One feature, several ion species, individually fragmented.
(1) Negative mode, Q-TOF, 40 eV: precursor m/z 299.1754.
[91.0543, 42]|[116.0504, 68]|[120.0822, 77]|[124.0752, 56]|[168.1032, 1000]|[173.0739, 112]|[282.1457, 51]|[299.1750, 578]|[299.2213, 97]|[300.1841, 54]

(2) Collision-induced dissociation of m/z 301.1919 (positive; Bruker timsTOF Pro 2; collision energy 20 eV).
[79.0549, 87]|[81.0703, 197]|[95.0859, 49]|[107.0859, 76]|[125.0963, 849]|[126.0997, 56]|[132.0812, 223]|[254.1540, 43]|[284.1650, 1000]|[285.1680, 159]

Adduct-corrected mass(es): 300.1827 from 299.1754 as [M-H]-, 300.1846 from 301.1919 as [M+H]+.
Assigned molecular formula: C18H24N2O2
Major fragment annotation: from the [M+H]+ precursor, 284.1650 C18H22NO2+; 132.0812 C9H10N+; 125.0963 C8H13O+; 81.0703 C6H9+; 79.0549 C6H7+
Connectivity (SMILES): NC1c2ccccc2CC1NC(=O)C1(C2CC2)CCOCC1
